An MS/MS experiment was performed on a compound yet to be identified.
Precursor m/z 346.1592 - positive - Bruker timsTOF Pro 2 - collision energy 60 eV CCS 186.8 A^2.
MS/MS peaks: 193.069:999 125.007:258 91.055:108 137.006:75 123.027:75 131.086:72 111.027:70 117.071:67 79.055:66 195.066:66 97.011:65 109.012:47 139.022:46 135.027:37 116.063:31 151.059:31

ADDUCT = [M+H]+
FORMULA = C18H23N3O2S
SMILES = Cc1nc(C2(NC(=O)c3cc4c(s3)CCCCCC4)CCC2)no1
NAME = N-[1-(5-methyl-1,2,4-oxadiazol-3-yl)cyclobutyl]-4H,5H,6H,7H,8H,9H-cycloocta[b]thiophene-2-carboxamide
